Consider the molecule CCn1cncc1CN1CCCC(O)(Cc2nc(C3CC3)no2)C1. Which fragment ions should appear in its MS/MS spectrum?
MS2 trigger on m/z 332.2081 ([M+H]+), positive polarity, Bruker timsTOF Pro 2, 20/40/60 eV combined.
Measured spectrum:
mz: 81.046 97.077 109.077 112.076 236.140 332.208
Height: 16 4 100 7 3 23
